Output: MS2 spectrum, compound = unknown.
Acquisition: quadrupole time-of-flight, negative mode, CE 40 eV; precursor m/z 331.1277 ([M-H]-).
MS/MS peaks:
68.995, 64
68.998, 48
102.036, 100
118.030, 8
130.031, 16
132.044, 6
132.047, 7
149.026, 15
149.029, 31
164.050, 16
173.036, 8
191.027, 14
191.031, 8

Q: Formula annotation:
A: C15H19F3N2O3
Q: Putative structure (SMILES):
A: COc1ccc(C(NC(=O)NCC2CCCO2)C(F)(F)F)cc1
